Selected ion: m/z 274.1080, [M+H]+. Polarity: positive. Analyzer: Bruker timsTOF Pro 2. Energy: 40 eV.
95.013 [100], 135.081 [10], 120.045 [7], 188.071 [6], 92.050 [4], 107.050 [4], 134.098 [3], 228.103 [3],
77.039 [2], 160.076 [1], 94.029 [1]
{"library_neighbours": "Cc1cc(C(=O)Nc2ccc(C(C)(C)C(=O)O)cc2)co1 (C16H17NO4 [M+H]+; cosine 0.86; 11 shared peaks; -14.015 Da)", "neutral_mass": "273.1001", "formula": "C15H15NO4", "precursor_ion": "C15H16NO4+", "smiles": "CC(C)(C(=O)O)c1ccc(NC(=O)c2ccoc2)cc1"}
